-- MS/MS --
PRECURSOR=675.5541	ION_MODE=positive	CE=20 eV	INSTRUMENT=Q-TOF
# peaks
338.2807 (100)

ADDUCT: [2M+H]+
FORMULA: C19H35N3O2
